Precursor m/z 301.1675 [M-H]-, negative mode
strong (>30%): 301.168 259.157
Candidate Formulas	C16H22N4O2 (+1.7 ppm), C14H27N2O3P (-3.8 ppm), C9H19FN10O (+6.8 ppm); 16 CHNOPSFCl formulas within 10 ppm
Formula	C16H22N4O2
Fragments	259.157 C14H19N4O-
Smiles	CC(=O)NC(C(=O)NCc1nc2ccccc2n1C)C(C)C
Instrument	Bruker timsTOF Pro 2
Collision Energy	20 eV
Ccs	176.6
